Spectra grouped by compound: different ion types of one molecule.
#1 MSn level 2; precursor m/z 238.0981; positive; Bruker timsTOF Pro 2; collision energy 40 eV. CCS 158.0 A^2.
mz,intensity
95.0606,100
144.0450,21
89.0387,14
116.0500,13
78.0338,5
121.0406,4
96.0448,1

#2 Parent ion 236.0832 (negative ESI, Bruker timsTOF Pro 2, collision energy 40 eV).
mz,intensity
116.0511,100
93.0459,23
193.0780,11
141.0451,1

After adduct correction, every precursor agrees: 237.0908 from 238.0981 as [M+H]+; 237.0905 from 236.0832 as [M-H]-.
1. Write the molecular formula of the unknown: C14H11N3O
2. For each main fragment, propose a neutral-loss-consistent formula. from the [M-H]- precursor, 116.0511 C8H6N-; 93.0459 C5H5N2-
3. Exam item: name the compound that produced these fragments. N-(pyridin-4-yl)-1H-indole-2-carboxamide
4. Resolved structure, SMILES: O=C(Nc1ccncc1)c1cc2ccccc2[nH]1
